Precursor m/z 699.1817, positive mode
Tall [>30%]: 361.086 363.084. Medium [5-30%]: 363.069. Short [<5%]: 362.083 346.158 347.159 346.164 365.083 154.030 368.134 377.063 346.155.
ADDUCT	[2M+Na]+
NEUTRAL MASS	338.0968
FORMULA	C15H19ClN4OS
SMILES	CCCNC(=O)CSc1nnc(-c2cccc(Cl)c2)n1CC
INSTRUMENT	Bruker timsTOF Pro 2
COLLISION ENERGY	40 eV
CCS	251.8
